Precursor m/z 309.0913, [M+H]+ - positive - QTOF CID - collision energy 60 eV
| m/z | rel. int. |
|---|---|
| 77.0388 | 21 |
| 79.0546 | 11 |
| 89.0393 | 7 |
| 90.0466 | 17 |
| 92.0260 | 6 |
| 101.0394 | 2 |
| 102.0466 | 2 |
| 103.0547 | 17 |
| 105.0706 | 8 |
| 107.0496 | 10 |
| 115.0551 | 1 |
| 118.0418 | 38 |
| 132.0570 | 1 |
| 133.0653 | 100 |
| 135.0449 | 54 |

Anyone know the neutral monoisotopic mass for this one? 308.0831. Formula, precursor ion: C14H17N2O4S+. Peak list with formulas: 107.0496 C7H7O+; 92.0260 C6H4O+; 90.0466 C7H6+; 89.0393 C7H5+; 79.0546 C6H7+; 77.0388 C6H5+. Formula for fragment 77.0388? C6H5+. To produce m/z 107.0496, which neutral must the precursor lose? C7H10N2O3S. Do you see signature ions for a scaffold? 77.0388 = phenyl. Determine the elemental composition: C14H16N2O4S. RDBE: 8. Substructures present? methoxy, sulfonamide, benzene ring. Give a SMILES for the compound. COc1ccc(-c2cnc(CN3CCCS3(=O)=O)o2)cc1.
